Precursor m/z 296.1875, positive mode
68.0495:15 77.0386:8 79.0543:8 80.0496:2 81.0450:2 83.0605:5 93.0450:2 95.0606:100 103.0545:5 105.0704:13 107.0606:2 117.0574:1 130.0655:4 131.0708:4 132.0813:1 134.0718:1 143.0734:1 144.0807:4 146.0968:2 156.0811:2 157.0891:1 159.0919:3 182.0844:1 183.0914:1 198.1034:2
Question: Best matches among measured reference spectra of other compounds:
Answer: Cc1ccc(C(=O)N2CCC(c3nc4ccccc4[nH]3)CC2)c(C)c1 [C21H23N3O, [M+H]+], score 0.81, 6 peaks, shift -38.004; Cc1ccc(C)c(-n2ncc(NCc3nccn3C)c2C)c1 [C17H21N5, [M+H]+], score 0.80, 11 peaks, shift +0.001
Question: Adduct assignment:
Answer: [M+H]+
Question: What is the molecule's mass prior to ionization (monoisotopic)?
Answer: 295.1797
Question: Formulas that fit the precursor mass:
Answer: C17H21N5 (+1.8 ppm), C9H25N7O2S (+4.0 ppm), C11H26ClN5O2 (+9.2 ppm); 15 CHNOPSFCl formulas within 10 ppm
Question: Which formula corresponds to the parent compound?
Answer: C17H21N5
Question: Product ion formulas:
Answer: 105.0704 C8H9+; 95.0606 C5H7N2+; 77.0386 C6H5+
Question: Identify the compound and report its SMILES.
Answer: Cn1cnc(CNc2cnn(-c3cc(C)ccc3C)c2C)c1
Question: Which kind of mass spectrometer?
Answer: Bruker timsTOF Pro 2
Question: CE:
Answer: 60 eV
Question: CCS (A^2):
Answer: 175.1
